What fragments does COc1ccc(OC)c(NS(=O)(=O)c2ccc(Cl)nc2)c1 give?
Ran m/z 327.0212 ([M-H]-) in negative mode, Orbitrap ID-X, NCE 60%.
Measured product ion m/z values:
296.9732 | 100 C11H6ClN2O4S-,
206.0004 | 43,
205.0163 | 35,
233.0113 | 33,
175.9569 | 17 C5H3ClNO2S-,
111.9953 | 12 C5H3ClN-,
232.0034 | 9,
95.0132 | 8
